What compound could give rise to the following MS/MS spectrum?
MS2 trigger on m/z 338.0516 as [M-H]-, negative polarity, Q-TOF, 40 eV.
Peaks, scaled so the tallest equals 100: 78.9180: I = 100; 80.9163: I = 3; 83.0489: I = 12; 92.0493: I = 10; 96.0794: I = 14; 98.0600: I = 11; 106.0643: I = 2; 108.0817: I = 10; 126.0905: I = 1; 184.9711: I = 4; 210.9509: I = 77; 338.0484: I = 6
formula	C14H18BrN3O2
smiles	Cc1ncc(Br)cc1NC(=O)N1CCOCC2(CC2)C1
name	N-(5-bromo-2-methylpyridin-3-yl)-5-oxa-8-azaspiro[2.6]nonane-8-carboxamide
